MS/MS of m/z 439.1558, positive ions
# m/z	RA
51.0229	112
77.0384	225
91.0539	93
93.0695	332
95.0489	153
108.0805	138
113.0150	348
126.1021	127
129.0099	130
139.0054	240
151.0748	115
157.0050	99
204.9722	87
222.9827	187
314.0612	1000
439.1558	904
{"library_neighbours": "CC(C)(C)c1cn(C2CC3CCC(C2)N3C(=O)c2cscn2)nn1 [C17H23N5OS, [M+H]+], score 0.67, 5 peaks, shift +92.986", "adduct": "[M+H]+", "neutral_mass": "438.1492", "formula": "C20H27ClN4O3S", "smiles": "c1(Cl)ccc(OC)c(S(=O)(=O)N2C3CCC2CC(n2cc(C(C)(C)C)nn2)C3)c1", "instrument": "Orbitrap ID-X, MSn scans merged into one pseudo-MS2", "collision_energy": "stepped or merged NCE 20/30/40/60"}
